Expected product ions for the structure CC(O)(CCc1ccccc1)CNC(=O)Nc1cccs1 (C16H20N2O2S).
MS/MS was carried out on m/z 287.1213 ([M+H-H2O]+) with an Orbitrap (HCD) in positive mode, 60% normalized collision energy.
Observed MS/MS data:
idx mass Intensity
1 56.0492 3
2 67.0413 36
3 70.0647 3
4 79.0208 2
5 91.0539 29
6 100.0212 100
7 103.0537 2
8 105.0695 18
9 117.0695 30
10 130.0773 8
11 143.0850 5
12 145.1009 27
